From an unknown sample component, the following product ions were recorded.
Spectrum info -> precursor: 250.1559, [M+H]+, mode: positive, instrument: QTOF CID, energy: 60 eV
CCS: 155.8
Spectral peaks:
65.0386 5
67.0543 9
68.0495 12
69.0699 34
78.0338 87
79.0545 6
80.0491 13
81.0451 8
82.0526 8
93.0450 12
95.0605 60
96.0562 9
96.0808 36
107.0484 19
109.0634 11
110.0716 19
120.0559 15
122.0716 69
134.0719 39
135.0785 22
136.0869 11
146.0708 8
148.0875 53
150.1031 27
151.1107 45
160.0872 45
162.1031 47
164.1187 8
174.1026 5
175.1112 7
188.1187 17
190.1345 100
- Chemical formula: C13H19N3O2
- Resolved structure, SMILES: C1(c2nnc3n2CCC(C(=O)OC)C3)CCCC1
